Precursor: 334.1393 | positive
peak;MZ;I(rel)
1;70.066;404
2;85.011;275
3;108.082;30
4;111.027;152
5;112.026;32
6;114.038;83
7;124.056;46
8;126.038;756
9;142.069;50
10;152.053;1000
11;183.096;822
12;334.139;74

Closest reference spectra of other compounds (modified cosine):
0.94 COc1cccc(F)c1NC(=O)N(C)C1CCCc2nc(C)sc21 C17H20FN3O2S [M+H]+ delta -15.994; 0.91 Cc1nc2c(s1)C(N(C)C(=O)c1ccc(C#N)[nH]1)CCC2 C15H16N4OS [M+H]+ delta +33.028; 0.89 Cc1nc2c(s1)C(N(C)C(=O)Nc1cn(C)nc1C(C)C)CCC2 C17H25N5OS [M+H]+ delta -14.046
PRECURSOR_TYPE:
[M+H]+
Determine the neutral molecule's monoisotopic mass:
333.1311
Elemental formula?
C17H20FN3OS
Calculated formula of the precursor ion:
C17H21FN3OS+
Peak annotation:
183.096 C9H15N2S+; 152.053 C8H10NS+; 142.069 C7H12NS+; 126.038 C6H8NS+; 124.056 C7H7FN+; 114.038 C5H8NS+; 111.027 C6H7S+; 70.066 C4H8N+
Predicted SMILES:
c1(C)cc(F)ccc1NC(=O)N(C)C1CCCc2nc(C)sc21
Putative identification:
1-(4-fluoro-2-methylphenyl)-3-methyl-3-(2-methyl-4,5,6,7-tetrahydro-1,3-benzothiazol-7-yl)urea
Which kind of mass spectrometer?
Bruker timsTOF Pro 2
Energy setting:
40 eV
CCS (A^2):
181.8
